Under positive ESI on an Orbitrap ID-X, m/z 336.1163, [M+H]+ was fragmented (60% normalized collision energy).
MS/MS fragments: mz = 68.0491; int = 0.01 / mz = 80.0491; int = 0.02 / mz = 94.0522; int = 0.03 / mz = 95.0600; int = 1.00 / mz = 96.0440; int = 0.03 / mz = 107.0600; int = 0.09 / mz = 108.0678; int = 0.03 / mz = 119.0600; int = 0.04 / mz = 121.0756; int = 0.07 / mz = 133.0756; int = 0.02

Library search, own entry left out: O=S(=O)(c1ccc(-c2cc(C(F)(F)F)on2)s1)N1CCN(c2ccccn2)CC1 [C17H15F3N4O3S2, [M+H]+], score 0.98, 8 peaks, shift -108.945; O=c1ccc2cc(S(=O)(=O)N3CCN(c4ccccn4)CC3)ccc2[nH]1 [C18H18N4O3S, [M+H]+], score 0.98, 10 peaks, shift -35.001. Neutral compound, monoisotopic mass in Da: 335.1104. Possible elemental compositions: C8H17ClF3N7O2 (+1.8 ppm), C16H18FN3O2S (-4.0 ppm), C12H19F5NO2P (+5.0 ppm); 33 CHNOPSFCl formulas within 5 ppm. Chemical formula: C16H18FN3O2S. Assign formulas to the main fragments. 121.0756 C7H9N2+, 107.0600 C6H7N2+, 95.0600 C5H7N2+. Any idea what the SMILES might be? Cc1cc(S(=O)(=O)N2CCN(c3ccccn3)CC2)ccc1F. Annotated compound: 1-(4-Fluoro-3-methyl-benzenesulfonyl)-4-pyridin-2-yl-piperazine.
